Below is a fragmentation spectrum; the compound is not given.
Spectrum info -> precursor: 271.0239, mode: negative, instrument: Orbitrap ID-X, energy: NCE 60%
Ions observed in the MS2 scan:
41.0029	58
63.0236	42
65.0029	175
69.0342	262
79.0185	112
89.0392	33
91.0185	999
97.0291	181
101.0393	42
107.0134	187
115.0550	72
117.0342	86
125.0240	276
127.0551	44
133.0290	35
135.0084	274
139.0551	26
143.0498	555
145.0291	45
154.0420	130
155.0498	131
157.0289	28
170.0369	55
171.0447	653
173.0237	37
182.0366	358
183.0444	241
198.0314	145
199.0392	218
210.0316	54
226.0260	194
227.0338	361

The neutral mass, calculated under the [M-H]- assumption, is 271.0239 + 1.0073 = 272.0312 Da.
Candidates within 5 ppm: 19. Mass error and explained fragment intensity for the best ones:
C6H11F2N4O2PS +1.2 ppm, 84%
C15H9FO2S +1.6 ppm, 74%
C12H10F2O3S -2.6 ppm, 100%
C14H8O6 -3.4 ppm, 100%
Parsimony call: C14H8O6 (-3.4 ppm, RDBE 11) beats C12H10F2O3S, which covers the fragments equally but needs more heteroatom kinds.
Fragment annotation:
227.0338 C13H7O4-, loss of carbon dioxide (CO2)
226.0260 C13H6O4-, loss of CHO2
210.0316 C13H6O3-, loss of CHO3
199.0392 C12H7O3-, loss of C2O3
198.0314 C12H6O3-, loss of C2HO3
183.0444 C12H7O2-, loss of C2O4
182.0366 C12H6O2-, loss of C2HO4
Which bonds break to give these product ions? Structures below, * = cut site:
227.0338 *c1cc(O)c2c(=O)c3cc(O)ccc3oc2c1
226.0260 *c1cc(O)c2c(=O)c3cc(O)ccc3oc2c1
With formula C14H8O6, the structure that explains the spectrum is O=C(O)c1cc(O)c2c(=O)c3cc(O)ccc3oc2c1.
